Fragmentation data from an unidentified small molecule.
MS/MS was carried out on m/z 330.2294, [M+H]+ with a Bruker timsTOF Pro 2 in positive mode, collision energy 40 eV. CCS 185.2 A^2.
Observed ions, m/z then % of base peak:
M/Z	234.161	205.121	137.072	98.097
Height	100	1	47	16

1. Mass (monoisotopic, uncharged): 329.2216
2. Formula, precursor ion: C18H28N5O+
3. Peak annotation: 234.161 C13H20N3O+, 137.072 C7H9N2O+, 98.097 C6H12N+
4. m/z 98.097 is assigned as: C6H12N+
5. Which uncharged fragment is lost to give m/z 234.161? C5H8N2
6. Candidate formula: C18H27N5O
7. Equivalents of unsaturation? 8
8. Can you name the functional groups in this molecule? amide, piperidine, pyrazole
9. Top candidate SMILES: C(C)Cc1cc(C(=O)N2CCCCC2Cn2nc(C)cc2C)[nH]n1
